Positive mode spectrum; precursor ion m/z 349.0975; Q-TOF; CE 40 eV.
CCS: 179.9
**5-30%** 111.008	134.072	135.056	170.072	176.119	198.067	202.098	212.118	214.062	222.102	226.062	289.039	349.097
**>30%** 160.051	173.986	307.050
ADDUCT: [M+H]+
FORMULA: C15H16N4O4S
PRECURSOR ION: C15H17N4O4S+
FRAGMENTS: 307.050 C12H11N4O4S+, 289.039 C12H9N4O3S+, 226.062 C12H8N3O2+, 202.098 C11H12N3O+, 198.067 C11H8N3O+, 173.986 C5H4NO4S+, 170.072 C10H8N3+, 160.051 C8H6N3O+
SMILES: CCCn1c(NC(=O)c2ccc(S(N)(=O)=O)o2)nc2ccccc21
